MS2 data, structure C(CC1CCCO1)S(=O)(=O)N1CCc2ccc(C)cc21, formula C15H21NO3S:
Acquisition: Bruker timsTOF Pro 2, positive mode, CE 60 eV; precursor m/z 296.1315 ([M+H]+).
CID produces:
79.0545, 108
105.0697, 113
117.0575, 314
118.0653, 330
130.0653, 128
131.0728, 121
132.0810, 999
146.0969, 91
CCS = 161.9
